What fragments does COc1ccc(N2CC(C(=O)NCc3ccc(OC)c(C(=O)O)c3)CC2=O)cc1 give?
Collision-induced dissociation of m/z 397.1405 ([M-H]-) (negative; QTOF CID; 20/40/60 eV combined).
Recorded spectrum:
397.1408 / 6 (C21H21N2O6-); 230.0821 / 2 (C13H12NO3-); 218.0830 / 100 (C12H12NO3-); 190.0877 / 7 (C11H12NO2-); 188.0721 / 12 (C11H10NO2-); 160.0768 / 3 (C10H10NO-); 98.0248 / 18 (C4H4NO2-)
CCS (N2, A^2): 194.5
